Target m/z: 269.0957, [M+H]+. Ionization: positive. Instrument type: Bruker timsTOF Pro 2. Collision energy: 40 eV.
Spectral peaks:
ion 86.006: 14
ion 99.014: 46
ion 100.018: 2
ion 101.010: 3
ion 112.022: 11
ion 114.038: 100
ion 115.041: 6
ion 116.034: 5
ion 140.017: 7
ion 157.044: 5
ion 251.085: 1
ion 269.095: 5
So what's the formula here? C12H16N2O3S. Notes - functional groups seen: carboxylic acid, amide, thiazole. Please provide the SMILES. C(=O)(NC1CCC(C(=O)O)C1)c1cnc(CC)s1.
